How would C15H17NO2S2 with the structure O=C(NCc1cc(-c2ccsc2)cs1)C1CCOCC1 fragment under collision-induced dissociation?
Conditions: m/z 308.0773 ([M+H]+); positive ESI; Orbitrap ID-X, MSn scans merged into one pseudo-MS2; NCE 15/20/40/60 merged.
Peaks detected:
44.9794/12, 65.0385/5 "C5H5+", 91.0542/28, 97.0647/3 "C6H9O+", 114.0913/3 "C6H12NO+", 134.0186/14, 135.0263/45, 139.9750/7, 142.0864/3 "C7H12NO2+", 147.0264/3, 178.9986/100 "C9H7S2+", 308.0778/3 "C15H18NO2S2+"
